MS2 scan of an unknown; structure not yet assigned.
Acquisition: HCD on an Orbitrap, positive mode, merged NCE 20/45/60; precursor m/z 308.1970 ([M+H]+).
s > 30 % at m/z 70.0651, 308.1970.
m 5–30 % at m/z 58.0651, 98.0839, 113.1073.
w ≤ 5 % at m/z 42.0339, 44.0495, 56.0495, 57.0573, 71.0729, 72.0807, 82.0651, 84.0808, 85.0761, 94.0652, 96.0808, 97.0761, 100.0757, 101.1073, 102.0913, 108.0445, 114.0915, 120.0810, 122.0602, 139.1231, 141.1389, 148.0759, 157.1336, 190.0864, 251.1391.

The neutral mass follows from [M+H]+ as 308.1970 - 1.0073 = 307.1897 Da.
7 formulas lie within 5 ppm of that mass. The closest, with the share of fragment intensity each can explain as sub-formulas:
C16H25N3O3 +0.4 ppm, 100%
C9H25N9OS -1.8 ppm, 89%
C11H26ClN7O +3.2 ppm, 90%
C13H26FN3O4 -3.3 ppm, 87%
C10H26N7O2P +3.8 ppm, 92%
Since C16H25N3O3 explains more fragment intensity than any rival, it was chosen (+0.4 ppm, RDBE 6).
Fragment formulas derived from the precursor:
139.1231 C8H15N2+, loss of C8H11NO3
113.1073 C6H13N2+, loss of C10H13NO3
98.0839 C5H10N2+, loss of C11H16NO3
70.0651 C4H8N+, loss of C12H18N2O3
58.0651 C3H8N+, loss of C13H18N2O3
Observed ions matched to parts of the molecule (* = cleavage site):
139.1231 *CC(*)CN1CCN(C)CC1
113.1073 *CN1CCN(C)CC1
98.0839 *N1CCN(C)CC1
Verdict: N-{4-[2-hydroxy-3-(4-methylpiperazin-1-yl)propoxy]phenyl}acetamide, formula C16H25N3O3, SMILES C1CN(C)CCN1CC(O)COc1ccc(NC(C)=O)cc1.
